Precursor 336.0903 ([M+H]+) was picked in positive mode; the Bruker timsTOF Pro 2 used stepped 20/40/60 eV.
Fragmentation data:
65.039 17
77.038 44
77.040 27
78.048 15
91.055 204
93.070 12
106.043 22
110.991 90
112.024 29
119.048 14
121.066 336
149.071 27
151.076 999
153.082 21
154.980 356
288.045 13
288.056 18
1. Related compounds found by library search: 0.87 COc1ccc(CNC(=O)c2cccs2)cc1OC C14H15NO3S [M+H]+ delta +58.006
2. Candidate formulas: C8H19ClFN5O4S (0.0 ppm), C16H17NO5S (+0.8 ppm), C11H24Cl2NO4P (+3.1 ppm); 78 CHNOPSFCl formulas within 10 ppm
3. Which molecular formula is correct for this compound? C16H17NO5S
4. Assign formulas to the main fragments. 154.980 C6H3O3S+; 151.076 C9H11O2+; 121.066 C8H9O+; 110.991 C5H3OS+; 91.055 C7H7+; 77.038 C6H5+
5. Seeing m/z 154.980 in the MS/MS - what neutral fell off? C10H15NO2
6. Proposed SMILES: O=C(c1ccc(C(=O)O)s1)N(C)Cc1ccc(OC)cc1OC
